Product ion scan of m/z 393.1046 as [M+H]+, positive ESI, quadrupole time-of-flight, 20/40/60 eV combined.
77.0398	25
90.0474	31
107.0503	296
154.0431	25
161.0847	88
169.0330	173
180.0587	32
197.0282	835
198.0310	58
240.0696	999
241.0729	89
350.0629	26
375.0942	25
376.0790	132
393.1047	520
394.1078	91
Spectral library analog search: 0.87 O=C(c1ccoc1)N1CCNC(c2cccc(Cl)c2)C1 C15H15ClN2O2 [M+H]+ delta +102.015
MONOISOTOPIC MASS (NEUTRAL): 392.0961
Formula: C19H21ClN2O3S
Assign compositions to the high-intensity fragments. 376.0790 C19H19ClNO3S+; 240.0696 C11H14NO3S+; 197.0282 C9H9O3S+; 180.0587 C10H11ClN+; 169.0330 C8H9O2S+
Proposed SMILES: Clc1cccc(C2CNCCN2C(=O)c2cc(S(C)(=O)=O)ccc2C)c1
Compound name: 2-(3-chlorophenyl)-1-(5-methanesulfonyl-2-methylbenzoyl)piperazine
